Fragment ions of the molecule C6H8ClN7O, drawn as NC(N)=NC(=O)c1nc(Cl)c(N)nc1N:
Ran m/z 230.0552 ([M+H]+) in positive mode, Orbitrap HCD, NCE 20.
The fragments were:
| m/z | rel. int. |
|---|---|
| 60.056 | 85 |
| 86.035 | 7 |
| 161.022 | 2 |
| 171.007 | 66 |
| 188.034 | 4 |
| 189.018 | 61 |
| 213.029 | 4 |
| 230.056 | 100 |
